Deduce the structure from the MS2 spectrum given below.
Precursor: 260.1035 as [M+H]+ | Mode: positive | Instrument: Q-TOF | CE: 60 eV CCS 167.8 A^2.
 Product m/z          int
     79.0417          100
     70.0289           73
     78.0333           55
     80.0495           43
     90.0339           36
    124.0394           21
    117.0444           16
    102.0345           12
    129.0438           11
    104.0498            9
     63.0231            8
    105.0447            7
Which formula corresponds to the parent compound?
C13H13N3O3
Inferred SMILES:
O=C(c1cc(-c2cccnc2)on1)N1CCOCC1
